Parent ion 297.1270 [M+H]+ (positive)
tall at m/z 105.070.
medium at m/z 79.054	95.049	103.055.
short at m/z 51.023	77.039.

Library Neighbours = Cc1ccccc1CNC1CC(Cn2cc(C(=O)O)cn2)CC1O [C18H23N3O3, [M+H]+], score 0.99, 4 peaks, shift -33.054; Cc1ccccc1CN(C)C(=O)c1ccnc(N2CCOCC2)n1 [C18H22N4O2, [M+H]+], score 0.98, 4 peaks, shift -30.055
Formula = C14H20N2O3S
Precursor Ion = C14H21N2O3S+
Fragments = 105.070 C8H9+; 103.055 C8H7+; 79.054 C6H7+
Smiles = Cc1ccccc1CN(C)C(=O)CN1CCCS1(=O)=O
Instrument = Orbitrap ID-X
Collision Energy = NCE 60%
